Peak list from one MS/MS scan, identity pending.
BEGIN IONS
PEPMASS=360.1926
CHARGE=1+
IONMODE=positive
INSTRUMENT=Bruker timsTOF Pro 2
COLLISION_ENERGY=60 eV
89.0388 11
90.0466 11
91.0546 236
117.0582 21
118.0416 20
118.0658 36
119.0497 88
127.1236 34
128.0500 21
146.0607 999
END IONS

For [M+H]+ the neutral molecule weighs 360.1926 - 1.0073 = 359.1853.
The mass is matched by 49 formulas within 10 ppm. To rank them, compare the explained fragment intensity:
C19H25N3O4 +2.3 ppm, 100%
C17H22FN7O -4.6 ppm, 100%
C12H25N9O2S +0.4 ppm, 99%
Rather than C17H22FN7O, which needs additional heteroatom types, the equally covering C19H25N3O4 is selected (+2.3 ppm, RDBE 9).
Working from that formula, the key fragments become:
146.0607 C9H8NO+, loss of C10H18N2O3
127.1236 C7H15N2+, loss of C12H11NO4
119.0497 C8H7O+, loss of C11H19N3O3
118.0658 C8H8N+, loss of C11H18N2O4
91.0546 C7H7+, loss of C12H19N3O4; benzyl/tropylium
Fragment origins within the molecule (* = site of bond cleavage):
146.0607 *CN1Cc2ccccc2C1=O
127.1236 *N1CCN(C(*)(C)C)CC1
119.0497 *Cc1ccccc1C(*)=O
91.0546 *Cc1ccccc1*
Everything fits COC(=O)C(C)(C)N1CCN(C(=O)CN2Cc3ccccc3C2=O)CC1, a C19H25N3O4 molecule.
